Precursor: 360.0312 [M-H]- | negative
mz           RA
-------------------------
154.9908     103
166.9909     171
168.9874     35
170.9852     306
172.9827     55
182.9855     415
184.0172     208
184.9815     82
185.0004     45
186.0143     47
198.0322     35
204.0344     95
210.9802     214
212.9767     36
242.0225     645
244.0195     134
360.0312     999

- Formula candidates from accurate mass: C14H16ClNO6S (-0.6 ppm), C9H16ClF4NO5S (+3.0 ppm), C9H10ClFN9O2P (+4.7 ppm), C18H7F4NO3 (+6.3 ppm); 143 CHNOPSFCl formulas within 10 ppm
- Assigned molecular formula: C14H16ClNO6S
- Determine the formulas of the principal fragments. 242.0225 C10H9ClNO4-; 210.9802 C9H4ClO4-; 204.0344 C7H10NO4S-; 184.0172 C8H7ClNO2-; 182.9855 C8H4ClO3-; 170.9852 C7H4ClO3-; 166.9909 C8H4ClO2-; 154.9908 C7H4ClO2-
- Which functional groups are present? ester, amide, sulfone, phenol, benzene ring, aryl chloride
- 2D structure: CN(C(=O)COC(=O)c1ccc(Cl)cc1O)C1CCS(=O)(=O)C1
- Putative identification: [(1,1-dioxo-1lambda6-thiolan-3-yl)(methyl)carbamoyl]methyl 4-chloro-2-hydroxybenzoate
- MS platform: Bruker timsTOF Pro 2
- Collision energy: 20 eV
- Collision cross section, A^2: 175.7
